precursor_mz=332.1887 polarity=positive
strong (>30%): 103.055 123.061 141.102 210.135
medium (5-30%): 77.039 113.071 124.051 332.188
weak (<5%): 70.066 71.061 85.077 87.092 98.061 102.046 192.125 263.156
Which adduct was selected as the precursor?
[M+H]+
Which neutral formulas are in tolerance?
C17H22FN5O (+1.8 ppm), C16H26FNO5 (+5.8 ppm), C18H31Cl2N (-5.8 ppm), C14H28F3NO2S (+6.5 ppm); 25 CHNOPSFCl formulas within 10 ppm
Formula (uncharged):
C17H22FN5O
Fragment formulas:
210.135 C9H16N5O+, 141.102 C7H13N2O+, 124.051 C5H6N3O+, 123.061 C8H8F+, 113.071 C5H9N2O+, 103.055 C8H7+, 87.092 C4H11N2+, 77.039 C6H5+
Diagnostic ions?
77.039 = phenyl
Groups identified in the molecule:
amide, tertiary amine, benzene ring, piperazine, aryl fluoride
Which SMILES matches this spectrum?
C1CN(C(C)c2ccccc2F)CCN1C(=O)CCn1cncn1
Which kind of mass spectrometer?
Bruker timsTOF Pro 2
CE:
stepped 20/40/60 eV
CCS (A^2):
173.6
